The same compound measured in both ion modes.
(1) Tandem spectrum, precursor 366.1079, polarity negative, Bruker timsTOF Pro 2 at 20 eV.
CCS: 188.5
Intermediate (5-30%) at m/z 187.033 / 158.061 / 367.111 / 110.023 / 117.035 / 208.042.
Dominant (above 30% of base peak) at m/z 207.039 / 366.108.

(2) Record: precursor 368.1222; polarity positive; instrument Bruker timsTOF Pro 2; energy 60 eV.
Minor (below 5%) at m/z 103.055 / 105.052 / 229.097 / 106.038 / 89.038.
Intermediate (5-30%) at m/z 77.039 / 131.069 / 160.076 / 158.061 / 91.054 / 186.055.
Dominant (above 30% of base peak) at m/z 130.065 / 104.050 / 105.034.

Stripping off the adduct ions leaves 367.1152 from 366.1079 as [M-H]-; 367.1149 from 368.1222 as [M+H]+.
Formula	C17H16F3N3O3
Fragments	from the [M-H]- precursor, 207.039 C7H6F3N2O2-, 158.061 C10H8NO-, 110.023 C3H3F3N-
Smiles	Cc1nc(-c2ccccc2)oc1C(=O)NC1CCN(CC(F)(F)F)C1=O
